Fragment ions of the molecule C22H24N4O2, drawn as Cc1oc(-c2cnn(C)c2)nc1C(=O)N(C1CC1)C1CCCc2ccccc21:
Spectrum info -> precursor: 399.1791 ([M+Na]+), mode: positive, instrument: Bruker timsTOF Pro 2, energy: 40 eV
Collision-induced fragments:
strong (>30%): 131.0856 [C10H11+] 185.0587 239.0552 241.0843 [C13H11N3O2+] 253.0704 [C11H10N4NaO2+] 268.0920 [C12H13N4NaO2+]
medium (5-30%): 91.0555 [C7H7+] 213.0490 213.0854 213.0900 225.0750 [C10H10N4NaO+] 267.0850 [C12H12N4NaO2+] 269.1011 [C12H14N4NaO2+]
weak (<5%): 131.0579 160.0388 [C9H6NO2+]
CCS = 201.1
